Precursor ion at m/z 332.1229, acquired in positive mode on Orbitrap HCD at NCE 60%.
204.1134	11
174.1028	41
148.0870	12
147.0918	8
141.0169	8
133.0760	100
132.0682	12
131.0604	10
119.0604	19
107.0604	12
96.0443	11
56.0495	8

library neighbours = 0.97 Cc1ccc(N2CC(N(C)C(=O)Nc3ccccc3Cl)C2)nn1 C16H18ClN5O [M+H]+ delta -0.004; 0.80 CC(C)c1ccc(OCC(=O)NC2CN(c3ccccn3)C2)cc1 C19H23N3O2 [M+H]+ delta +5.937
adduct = [M+H]+
formula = C17H18FN3OS
smiles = CN(C(=O)CSc1ccc(F)cc1)C1CN(c2ccccn2)C1
